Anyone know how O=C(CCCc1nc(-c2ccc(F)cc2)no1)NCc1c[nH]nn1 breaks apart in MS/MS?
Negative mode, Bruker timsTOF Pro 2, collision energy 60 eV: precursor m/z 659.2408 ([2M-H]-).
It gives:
mz,intensity,formula
68.025,18,C2H2N3-
97.052,41,C3H5N4-
139.062,32,C5H7N4O-
151.063,63,C6H7N4O-
248.084,100,C12H11FN3O2-
CCS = 242.2
